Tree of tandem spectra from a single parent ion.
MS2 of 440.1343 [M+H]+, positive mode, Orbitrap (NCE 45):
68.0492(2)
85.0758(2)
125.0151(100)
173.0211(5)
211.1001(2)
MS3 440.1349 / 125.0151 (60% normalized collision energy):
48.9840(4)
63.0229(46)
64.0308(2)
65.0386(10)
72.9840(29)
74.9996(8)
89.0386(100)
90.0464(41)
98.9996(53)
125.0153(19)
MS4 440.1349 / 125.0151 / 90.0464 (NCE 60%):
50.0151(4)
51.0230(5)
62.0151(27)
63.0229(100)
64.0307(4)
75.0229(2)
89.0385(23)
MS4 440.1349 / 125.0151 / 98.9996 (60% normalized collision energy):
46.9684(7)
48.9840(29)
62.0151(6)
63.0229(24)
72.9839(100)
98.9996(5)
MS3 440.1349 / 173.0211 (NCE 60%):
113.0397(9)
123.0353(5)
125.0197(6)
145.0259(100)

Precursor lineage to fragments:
C21H22ClF3N3O2+, minus C14H16F3N3O2 gives C7H6Cl+, minus Cl gives C7H6+
C21H22ClF3N3O2+, minus C14H16F3N3O2 gives C7H6Cl+, minus C2H2 gives C5H4Cl+
C21H22ClF3N3O2+, minus C13H18ClN3O gives C8H4F3O+
Q: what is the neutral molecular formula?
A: C21H21ClF3N3O2
Q: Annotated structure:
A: O=C(CNC(=O)c1cccc(C(F)(F)F)c1)NC1CCN(Cc2ccc(Cl)cc2)C1
Q: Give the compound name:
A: CCR2 antagonist 4
